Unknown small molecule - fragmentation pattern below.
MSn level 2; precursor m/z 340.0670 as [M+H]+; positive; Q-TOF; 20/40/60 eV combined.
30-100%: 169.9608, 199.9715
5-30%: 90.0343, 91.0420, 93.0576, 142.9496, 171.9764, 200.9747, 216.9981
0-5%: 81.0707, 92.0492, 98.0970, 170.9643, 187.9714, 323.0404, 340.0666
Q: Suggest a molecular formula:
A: C14H18BrN3O2
Q: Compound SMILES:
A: COc1ncc(Br)cc1CNC(=O)NCC1CC=CC1
